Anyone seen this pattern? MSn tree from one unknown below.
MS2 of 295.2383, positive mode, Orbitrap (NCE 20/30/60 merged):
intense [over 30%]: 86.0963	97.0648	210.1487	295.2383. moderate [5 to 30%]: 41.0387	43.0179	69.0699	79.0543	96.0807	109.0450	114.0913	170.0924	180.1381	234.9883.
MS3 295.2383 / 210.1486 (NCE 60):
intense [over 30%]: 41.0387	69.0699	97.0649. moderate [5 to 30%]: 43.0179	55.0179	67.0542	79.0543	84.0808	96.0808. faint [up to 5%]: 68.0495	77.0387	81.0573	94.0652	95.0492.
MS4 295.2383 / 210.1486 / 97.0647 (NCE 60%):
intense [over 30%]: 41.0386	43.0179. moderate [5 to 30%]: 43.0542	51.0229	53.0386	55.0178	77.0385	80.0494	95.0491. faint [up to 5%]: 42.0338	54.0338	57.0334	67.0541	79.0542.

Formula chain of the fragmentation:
C17H31N2O2+, minus C5H11N gives C12H20NO2+, minus C6H11NO gives C6H9O+
ADDUCT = [M+H]+
FORMULA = C17H30N2O2
SMILES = CC1(C)CC1C(=O)NCC1(N2CCCCC2)CCOCC1
